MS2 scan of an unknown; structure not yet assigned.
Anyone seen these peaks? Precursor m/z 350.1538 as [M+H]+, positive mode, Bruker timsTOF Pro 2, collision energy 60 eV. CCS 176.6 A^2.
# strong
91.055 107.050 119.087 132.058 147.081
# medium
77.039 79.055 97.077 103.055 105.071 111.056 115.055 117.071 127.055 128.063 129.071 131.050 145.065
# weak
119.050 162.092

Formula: C17H23N3O3S
Smiles: CCOc1ccc(C2CCCN2S(=O)(=O)c2c(C)cnn2C)cc1
